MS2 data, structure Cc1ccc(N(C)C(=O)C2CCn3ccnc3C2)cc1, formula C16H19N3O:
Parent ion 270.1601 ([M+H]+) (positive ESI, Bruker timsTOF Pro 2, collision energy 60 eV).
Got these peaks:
81.045 107 C4H5N2+
82.053 35 C4H6N2+
93.045 21 C5H5N2+
94.066 31 C6H8N+
106.054 388 C6H6N2+
107.073 28 C7H9N+
119.061 214 C7H7N2+
121.077 999 C7H9N2+
